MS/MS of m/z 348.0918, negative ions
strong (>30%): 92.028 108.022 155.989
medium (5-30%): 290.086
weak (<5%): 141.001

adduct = [M-H]-
formula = C17H19NO5S
fragments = 290.086 C15H16NO3S-, 155.989 C6H4O3S-, 92.028 C6H4O-
rdbe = 9
smiles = Cc1cc(C)cc(N(C)S(=O)(=O)c2ccc(OCC(=O)O)cc2)c1
name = 2-{4-[(3,5-dimethylphenyl)(methyl)sulfamoyl]phenoxy}acetic acid
instrument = Bruker timsTOF Pro 2
collision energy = 40 eV
ccs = 179.8
